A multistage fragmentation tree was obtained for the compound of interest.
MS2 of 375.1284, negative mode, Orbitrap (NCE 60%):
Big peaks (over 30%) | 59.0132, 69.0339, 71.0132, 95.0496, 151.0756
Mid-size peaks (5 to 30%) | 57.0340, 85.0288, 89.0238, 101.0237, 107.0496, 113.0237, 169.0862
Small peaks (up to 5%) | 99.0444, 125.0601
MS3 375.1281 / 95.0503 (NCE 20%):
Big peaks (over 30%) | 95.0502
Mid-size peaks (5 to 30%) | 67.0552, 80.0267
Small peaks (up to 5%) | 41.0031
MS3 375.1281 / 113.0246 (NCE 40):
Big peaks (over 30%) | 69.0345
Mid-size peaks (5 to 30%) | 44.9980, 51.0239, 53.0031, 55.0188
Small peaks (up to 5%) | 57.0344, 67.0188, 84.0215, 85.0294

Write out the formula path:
C16H23O10-, minus C10H16O9 gives C6H7O-
C16H23O10-, minus C11H18O7 gives C5H5O3-
Selected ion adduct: [M-H]-. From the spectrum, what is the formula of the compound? C16H24O10. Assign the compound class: Terpene glycosides. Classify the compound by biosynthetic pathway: Terpenoids; Monoterpenoids; Iridoids monoterpenoids. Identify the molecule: 8-Epiloganic acid. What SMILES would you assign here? OC1C(OC2OC=C(C(=O)O)C3CC(O)C(C)C23)OC(CO)C(O)C1O.
